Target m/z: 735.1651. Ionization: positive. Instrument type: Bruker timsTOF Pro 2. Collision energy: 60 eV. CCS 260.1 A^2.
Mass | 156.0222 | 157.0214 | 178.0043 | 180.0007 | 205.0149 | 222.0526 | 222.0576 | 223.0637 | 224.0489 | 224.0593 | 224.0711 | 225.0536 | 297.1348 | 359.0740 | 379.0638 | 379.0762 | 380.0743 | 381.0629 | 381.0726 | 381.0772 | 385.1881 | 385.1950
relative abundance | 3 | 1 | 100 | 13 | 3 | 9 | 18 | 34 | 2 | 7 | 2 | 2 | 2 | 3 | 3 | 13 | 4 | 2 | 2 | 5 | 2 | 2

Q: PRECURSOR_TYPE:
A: [2M+Na]+
Q: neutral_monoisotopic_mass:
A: 356.0874
Q: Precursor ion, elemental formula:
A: C30H36Cl2F2N8NaO2S2+
Q: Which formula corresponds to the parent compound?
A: C15H18ClFN4OS
Q: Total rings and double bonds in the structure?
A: 8
Q: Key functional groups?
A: amide; thioether; benzene ring; aryl fluoride; aryl chloride
Q: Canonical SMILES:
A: Cc1nnc(SC(C)c2ccc(F)c(Cl)c2)n1CC(=O)N(C)C
